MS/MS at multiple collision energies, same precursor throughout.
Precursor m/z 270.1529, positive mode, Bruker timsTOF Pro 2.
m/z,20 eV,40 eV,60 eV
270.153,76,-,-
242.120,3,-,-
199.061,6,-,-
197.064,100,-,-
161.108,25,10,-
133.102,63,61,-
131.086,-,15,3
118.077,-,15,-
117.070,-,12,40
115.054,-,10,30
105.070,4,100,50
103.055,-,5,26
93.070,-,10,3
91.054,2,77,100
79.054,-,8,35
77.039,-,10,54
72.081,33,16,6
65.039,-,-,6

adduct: [M+H]+
fragments: 197.064 C10H13O2S+, 133.102 C10H13+, 131.086 C10H11+, 118.077 C9H10+, 117.070 C9H9+, 115.054 C9H7+, 79.054 C6H7+, 77.039 C6H5+
formula: C14H23NO2S
name: 4-tert-butyl-N,N-diethylbenzene-1-sulfonamide
smiles: CCN(CC)S(=O)(=O)c1ccc(C(C)(C)C)cc1
